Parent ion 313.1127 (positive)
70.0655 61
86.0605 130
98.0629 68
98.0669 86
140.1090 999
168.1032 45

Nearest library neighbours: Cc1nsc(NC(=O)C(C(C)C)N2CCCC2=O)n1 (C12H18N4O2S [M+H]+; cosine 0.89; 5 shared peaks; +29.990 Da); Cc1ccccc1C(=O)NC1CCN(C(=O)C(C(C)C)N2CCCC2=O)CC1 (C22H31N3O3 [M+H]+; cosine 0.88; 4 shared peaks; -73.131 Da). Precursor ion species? [M+H]+. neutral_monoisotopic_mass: 312.1041. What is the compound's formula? C15H18ClFN2O2. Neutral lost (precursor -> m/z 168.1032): C6H5ClFN. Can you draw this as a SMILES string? CC(C)C(C(=O)Nc1ccc(F)cc1Cl)N1CCCC1=O. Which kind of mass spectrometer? Bruker timsTOF Pro 2. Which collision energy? 40 eV. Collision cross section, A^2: 161.9.
